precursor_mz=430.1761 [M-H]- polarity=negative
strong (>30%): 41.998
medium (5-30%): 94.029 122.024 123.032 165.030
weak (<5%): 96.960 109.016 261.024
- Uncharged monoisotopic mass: 431.1845
- Candidate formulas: C17H30Cl2F3N5 (+0.8 ppm), C18H35Cl2NO6 (-1.8 ppm), C25H25N3O4 (-2.6 ppm), C16H32F2N3O4PS (+3.4 ppm), C25H31ClFNS (-3.7 ppm); 72 CHNOPSFCl formulas within 5 ppm
- Formula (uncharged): C25H25N3O4
- Proposed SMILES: COc1cccc(COc2cn(C)c(C(=O)NCCc3c[nH]c4ccccc34)cc2=O)c1
- MS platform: Orbitrap ID-X
- Which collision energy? NCE 60%
